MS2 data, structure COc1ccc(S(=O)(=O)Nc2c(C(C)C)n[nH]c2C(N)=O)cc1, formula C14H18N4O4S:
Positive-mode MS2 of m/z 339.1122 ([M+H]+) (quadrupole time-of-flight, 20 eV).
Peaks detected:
(135.044,18)
(152.082,19) [C7H10N3O+]
(168.101,100)
(171.011,14) [C7H7O3S+]
(322.086,83) [C14H16N3O4S+]
(339.113,11) [C14H19N4O4S+]
CCS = 171.9
